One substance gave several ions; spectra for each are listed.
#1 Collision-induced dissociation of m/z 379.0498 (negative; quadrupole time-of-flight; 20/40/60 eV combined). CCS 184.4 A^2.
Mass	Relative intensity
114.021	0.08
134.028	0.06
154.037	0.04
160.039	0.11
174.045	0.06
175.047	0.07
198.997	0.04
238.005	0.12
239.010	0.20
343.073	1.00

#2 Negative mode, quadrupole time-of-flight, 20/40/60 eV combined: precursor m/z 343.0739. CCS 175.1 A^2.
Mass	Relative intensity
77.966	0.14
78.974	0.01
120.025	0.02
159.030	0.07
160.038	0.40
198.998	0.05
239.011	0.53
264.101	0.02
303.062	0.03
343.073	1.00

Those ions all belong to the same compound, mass 344.0804 from 379.0498 as [M+Cl]-, 344.0812 from 343.0739 as [M-H]-.
{"formula": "C15H15F3N2O2S", "fragments": "from the [M+Cl]- precursor, 343.073 C15H14F3N2O2S-, 160.039 C7H5F3N-", "smiles": "Cc1ccccc1CNc1ccc(S(N)(=O)=O)c(C(F)(F)F)c1", "name": "4-{[(2-methylphenyl)methyl]amino}-2-(trifluoromethyl)benzene-1-sulfonamide"}
